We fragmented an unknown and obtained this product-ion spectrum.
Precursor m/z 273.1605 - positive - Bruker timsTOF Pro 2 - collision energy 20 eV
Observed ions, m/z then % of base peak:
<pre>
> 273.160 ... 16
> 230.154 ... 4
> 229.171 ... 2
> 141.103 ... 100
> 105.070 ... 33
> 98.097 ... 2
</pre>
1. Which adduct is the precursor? [M+H-NH3]+
2. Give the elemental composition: C16H23N3O2
3. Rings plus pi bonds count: 7
4. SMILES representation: C1CCC(CNC(N)=O)N(C(=O)Cc2cccc(C)c2)C1
